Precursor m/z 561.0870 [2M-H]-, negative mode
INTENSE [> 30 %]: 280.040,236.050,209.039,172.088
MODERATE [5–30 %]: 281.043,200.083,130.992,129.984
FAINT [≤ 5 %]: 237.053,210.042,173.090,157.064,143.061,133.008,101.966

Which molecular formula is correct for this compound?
C11H11N3O4S
Q: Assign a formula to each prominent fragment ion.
130.992 C3H3N2O2S-
Structure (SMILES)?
CN(c1ccccc1C(=O)O)S(=O)(=O)c1cn[nH]c1
Which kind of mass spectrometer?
Bruker timsTOF Pro 2
CE:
40 eV
Collision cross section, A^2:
215.4
